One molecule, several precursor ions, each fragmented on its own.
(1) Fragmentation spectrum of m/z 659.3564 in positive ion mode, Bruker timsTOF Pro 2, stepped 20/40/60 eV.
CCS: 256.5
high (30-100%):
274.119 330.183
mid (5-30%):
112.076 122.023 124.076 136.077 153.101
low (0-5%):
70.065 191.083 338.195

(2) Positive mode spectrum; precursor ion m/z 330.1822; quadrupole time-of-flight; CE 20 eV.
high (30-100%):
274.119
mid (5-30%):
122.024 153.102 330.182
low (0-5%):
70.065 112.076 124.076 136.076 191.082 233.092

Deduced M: 329.1746 from 659.3564 as [2M+H]+, 329.1749 from 330.1822 as [M+H]+.
FORMULA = C18H23N3O3
FRAGMENTS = from the [M+H]+ precursor, 274.119 C14H16N3O3+; 153.102 C8H13N2O+; 136.076 C8H10NO+; 122.024 C6H4NO2+; 112.076 C6H10NO+
SMILES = C1CCN(C(=O)c2ccc(OCC(C)C)nc2)C1c1cc(C)no1
NAME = 5-[2-(3-methyl-1,2-oxazol-5-yl)pyrrolidine-1-carbonyl]-2-(2-methylpropoxy)pyridine
